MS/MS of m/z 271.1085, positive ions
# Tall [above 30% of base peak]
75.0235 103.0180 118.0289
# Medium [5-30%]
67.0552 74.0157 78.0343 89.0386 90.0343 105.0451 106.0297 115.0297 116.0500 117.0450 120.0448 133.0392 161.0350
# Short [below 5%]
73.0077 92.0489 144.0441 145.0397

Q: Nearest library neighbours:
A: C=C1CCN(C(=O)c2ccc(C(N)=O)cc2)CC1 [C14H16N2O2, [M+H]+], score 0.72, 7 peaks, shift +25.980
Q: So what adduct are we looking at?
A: [M+H]+
Q: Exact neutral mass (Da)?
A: 270.1004
Q: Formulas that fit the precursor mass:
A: C15H14N2O3 (+2.9 ppm), C10H14F4N2O2 (+7.7 ppm), C10H20F2N2S2 (-8.8 ppm); 28 CHNOPSFCl formulas within 10 ppm
Q: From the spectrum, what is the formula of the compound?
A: C15H14N2O3
Q: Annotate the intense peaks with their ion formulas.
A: 161.0350 C8H5N2O2+; 118.0289 C7H4NO+; 103.0180 C7H3O+; 90.0343 C6H4N+; 75.0235 C6H3+
Q: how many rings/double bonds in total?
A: 10
Q: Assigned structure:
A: O=C1NC(=O)c2ccc(NC(=O)CC3C=CCC3)cc21
Q: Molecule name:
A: 2-(cyclopent-2-en-1-yl)-N-(1,3-dioxo-2,3-dihydro-1H-isoindol-5-yl)acetamide
Q: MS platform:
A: Bruker timsTOF Pro 2
Q: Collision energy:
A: 60 eV
Q: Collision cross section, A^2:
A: 166.7
